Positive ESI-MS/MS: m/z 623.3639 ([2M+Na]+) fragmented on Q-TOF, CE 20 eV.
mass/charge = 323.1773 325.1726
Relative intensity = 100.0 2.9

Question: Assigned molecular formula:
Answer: C15H28N2O2S
